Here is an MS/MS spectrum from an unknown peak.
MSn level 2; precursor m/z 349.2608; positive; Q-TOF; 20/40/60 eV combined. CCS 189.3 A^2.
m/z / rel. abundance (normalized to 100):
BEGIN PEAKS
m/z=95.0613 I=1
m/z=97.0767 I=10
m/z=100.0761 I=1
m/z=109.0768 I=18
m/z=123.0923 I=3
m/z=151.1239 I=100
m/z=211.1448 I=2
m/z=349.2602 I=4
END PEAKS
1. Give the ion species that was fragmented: [M+H]+
2. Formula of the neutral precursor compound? C19H32N4O2
3. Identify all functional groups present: amide, tertiary amine, piperidine, morpholine, pyrazole
4. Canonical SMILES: Cn1cc(CN2CCCCC2C(=O)N2CCOCC2)c(C(C)(C)C)n1
